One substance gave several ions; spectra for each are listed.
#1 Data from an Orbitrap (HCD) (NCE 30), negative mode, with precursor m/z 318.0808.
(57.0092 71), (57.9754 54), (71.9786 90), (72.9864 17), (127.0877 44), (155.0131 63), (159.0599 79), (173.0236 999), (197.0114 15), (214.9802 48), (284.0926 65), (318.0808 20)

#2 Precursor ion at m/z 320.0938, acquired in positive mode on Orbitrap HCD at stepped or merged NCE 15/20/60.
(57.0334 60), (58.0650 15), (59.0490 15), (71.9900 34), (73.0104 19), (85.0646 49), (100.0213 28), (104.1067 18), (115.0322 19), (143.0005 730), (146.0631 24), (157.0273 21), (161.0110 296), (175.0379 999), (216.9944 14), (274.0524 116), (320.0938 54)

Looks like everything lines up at 319.0881 from 318.0808 as [M-H]-, 319.0865 from 320.0938 as [M+H]+ neutral.
1. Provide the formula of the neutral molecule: C11H18ClN5O2S
2. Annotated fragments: from the [M-H]- precursor, 173.0236 C5H6ClN4O-; 159.0599 C6H11N2OS-; 155.0131 C5H4ClN4-; 71.9786 CN2S-; 57.0092 CHN2O-
3. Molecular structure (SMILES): CCOCCCNC(=S)NNC(=O)c1nn(C)cc1Cl
